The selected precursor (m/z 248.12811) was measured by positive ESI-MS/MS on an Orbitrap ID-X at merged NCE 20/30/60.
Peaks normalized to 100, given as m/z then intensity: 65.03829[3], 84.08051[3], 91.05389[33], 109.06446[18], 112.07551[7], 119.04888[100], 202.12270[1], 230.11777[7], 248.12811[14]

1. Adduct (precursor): [M+H]+
2. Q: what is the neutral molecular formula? C14H17NO3
3. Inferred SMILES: C1CCC(C(=O)O)CN1C(=O)c1ccc(C)cc1
4. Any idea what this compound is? 1-(4-methylbenzoyl)piperidine-3-carboxylic acid
